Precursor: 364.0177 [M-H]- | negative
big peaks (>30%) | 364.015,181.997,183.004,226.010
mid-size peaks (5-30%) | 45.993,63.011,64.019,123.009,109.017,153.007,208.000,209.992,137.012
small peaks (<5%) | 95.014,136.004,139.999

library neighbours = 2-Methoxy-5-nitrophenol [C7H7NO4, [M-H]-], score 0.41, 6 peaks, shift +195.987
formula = C12H7N5O9
precursor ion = C12H6N5O9-
class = Phenols / Nitrophenols
smiles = O=[N+]([O-])c1cc([N+](=O)[O-])cc(C(=O)NN=Cc2ccc([N+](=O)[O-])o2)c1O
name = Nifursol
instrument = Orbitrap ID-X, MSn scans merged into one pseudo-MS2
collision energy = NCE 20/30/40/60 merged
